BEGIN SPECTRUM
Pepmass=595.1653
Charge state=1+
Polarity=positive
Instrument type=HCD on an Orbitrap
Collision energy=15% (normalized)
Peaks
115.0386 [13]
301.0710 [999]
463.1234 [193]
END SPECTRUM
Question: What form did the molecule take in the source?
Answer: [M+H]+
Question: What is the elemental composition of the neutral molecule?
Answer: C27H30O15
Question: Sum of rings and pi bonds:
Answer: 13
Question: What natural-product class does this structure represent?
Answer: Shikimates and Phenylpropanoids / Isoflavonoids
Question: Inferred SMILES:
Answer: COc1c(OC2OC(COC3OCC(O)C(O)C3O)C(O)C(O)C2O)cc2occ(-c3ccc(O)cc3)c(=O)c2c1O
Question: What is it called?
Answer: Tectorigenin 7-O-xylosylglucoside
